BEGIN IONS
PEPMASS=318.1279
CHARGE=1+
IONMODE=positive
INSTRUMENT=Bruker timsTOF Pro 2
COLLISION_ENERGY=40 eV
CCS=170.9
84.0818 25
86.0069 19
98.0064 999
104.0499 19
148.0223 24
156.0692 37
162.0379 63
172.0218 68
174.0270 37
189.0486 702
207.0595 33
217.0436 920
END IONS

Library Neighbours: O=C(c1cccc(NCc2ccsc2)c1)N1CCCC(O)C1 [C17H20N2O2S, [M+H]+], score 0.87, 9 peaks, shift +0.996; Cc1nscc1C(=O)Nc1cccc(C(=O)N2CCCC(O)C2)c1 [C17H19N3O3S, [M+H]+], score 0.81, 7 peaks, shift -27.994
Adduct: [M+H]+
Candidate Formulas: C16H19N3O2S (+2.6 ppm), C14H21FNO4P (+4.4 ppm), C10H24ClN3O4S (+9.5 ppm); 48 CHNOPSFCl formulas within 10 ppm
Formula: C16H19N3O2S
Precursor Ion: C16H20N3O2S+
Fragments: 217.0436 C11H9N2OS+; 189.0486 C10H9N2S+; 98.0064 C4H4NS+
Groups: amide; alcohol; aniline nitrogen; benzene ring; piperidine
Smiles: O=C(c1cccc(NCc2cnsc2)c1)N1CCCC(O)C1
